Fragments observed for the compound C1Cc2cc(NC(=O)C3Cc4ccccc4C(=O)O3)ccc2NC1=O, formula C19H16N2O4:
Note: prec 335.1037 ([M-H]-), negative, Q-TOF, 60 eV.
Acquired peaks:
Product m/z  intensity %  assignment
133.0415  45  C7H5N2O-
143.0617  13  C9H7N2-
159.0568  17  C9H7N2O-
160.0644  44  C9H8N2O-
161.0723  100  C9H9N2O-
185.0356  22  C10H5N2O2-
187.0526  47  C10H7N2O2-
199.0525  11  C11H7N2O2-
CCS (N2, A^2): 183.0
